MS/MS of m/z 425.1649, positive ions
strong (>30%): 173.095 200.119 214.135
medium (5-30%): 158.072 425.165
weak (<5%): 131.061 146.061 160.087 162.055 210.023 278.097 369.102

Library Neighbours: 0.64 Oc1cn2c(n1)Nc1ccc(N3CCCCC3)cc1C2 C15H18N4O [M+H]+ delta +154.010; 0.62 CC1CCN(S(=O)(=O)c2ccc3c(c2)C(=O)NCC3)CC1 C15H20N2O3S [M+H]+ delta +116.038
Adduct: [M+H]+
Formula: C22H24N4O3S
Fragments: 214.135 C13H16N3+; 200.119 C12H14N3+; 158.072 C9H8N3+
Smiles: CC(C)(C)c1cc(NS(=O)(=O)c2ccc3c(c2)CCC(=O)N3)n(-c2ccccc2)n1
Instrument: Bruker timsTOF Pro 2
Collision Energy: 40 eV
Ccs: 210.2
